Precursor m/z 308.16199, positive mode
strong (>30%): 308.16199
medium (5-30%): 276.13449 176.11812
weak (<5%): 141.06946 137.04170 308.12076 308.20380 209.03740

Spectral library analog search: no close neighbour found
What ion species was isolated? [M+H]+
Candidate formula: C16H17N7
Which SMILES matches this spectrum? CN(c1ccnc(C2CC2)n1)C1CN(c2nccnc2C#N)C1
Instrument: Orbitrap ID-X
Which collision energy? 20% (normalized)
